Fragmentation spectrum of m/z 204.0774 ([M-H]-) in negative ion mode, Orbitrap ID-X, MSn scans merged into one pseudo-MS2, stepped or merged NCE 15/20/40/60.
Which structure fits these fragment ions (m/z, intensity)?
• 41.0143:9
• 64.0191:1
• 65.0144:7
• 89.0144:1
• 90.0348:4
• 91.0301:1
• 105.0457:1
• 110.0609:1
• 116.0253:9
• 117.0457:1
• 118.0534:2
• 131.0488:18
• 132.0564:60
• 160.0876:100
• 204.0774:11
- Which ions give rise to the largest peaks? 160.0876 C9H10N3-; 132.0564 C7H6N3-; 131.0488 C7H5N3-; 116.0253 C6H2N3-
- Propose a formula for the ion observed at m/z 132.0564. C7H6N3-
- Losses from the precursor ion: CO2 (carbon dioxide) to 160.0876
- Formula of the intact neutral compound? C10H11N3O2
- Calc. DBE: 7
- Write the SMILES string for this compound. CCn1ncc2c(C(=O)O)cc(C)nc21
- Which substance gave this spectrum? 1-ethyl-6-methyl-1H-pyrazolo[3,4-b]pyridine-4-carboxylic acid
